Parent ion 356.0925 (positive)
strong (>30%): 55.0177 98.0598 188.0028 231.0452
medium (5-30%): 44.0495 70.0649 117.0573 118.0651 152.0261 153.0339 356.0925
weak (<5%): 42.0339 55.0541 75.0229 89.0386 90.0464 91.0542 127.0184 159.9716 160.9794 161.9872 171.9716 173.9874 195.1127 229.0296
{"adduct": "[M+H]+", "formula": "C16H19Cl2N3O2", "groups": "amide, lactam, aniline nitrogen, benzene ring, piperazine, aryl chloride", "smiles": "O=C1CCCC(C(=O)N2CCN(c3c(Cl)cccc3Cl)CC2)N1", "name": "(6R)-6-[4-(2,6-dichlorophenyl)piperazine-1-carbonyl]piperidin-2-one", "instrument": "Orbitrap ID-X, MSn scans merged into one pseudo-MS2", "collision_energy": "merged NCE 20/30/40/60"}
